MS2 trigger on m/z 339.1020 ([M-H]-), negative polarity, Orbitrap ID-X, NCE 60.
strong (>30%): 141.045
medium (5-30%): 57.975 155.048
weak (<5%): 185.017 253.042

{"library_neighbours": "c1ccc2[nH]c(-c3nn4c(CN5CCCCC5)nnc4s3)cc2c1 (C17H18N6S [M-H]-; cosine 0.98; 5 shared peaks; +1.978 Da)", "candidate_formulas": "C13H22FO7P (+1.6 ppm), C8H15ClF2N10O (+1.7 ppm), C16H16N6OS (-4.0 ppm); 42 CHNOPSFCl formulas within 5 ppm", "formula": "C16H16N6OS", "groups": "tertiary amine, benzene ring, indole, morpholine", "smiles": "c1ccc2c(-c3nn4c(CN5CCOCC5)nnc4s3)c[nH]c2c1", "name": "3-[3-(morpholin-4-ylmethyl)[1,2,4]triazolo[3,4-b][1,3,4]thiadiazol-6-yl]-1H-indole"}
